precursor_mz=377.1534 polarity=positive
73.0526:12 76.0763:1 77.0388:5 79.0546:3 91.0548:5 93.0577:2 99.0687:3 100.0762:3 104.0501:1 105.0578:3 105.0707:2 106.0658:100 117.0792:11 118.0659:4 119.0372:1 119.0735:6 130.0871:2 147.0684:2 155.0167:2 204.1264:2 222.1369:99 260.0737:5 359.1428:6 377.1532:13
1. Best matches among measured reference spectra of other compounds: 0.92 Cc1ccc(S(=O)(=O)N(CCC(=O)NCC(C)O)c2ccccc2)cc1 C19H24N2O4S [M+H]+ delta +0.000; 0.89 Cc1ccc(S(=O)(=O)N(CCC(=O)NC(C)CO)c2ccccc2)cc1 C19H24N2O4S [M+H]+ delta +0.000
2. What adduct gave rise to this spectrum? [M+H]+
3. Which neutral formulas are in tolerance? C19H24N2O4S (+1.2 ppm), C11H20N8O7 (+1.7 ppm), C12H18F6N6O (+4.0 ppm); 109 CHNOPSFCl formulas within 10 ppm
4. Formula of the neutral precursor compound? C19H24N2O4S
5. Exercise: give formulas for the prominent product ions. 359.1428 C19H23N2O3S+, 260.0737 C14H14NO2S+, 222.1369 C12H18N2O2+, 119.0735 C8H9N+, 117.0792 C5H11NO2+, 106.0658 C7H8N+, 91.0548 C7H7+, 73.0526 C3H7NO+
6. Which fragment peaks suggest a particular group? 77.0388 = phenyl
7. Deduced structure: Cc1ccc(S(=O)(=O)N(CCC(=O)NCCCO)c2ccccc2)cc1
8. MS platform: Bruker timsTOF Pro 2
9. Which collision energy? stepped 20/40/60 eV
10. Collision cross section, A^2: 186.3
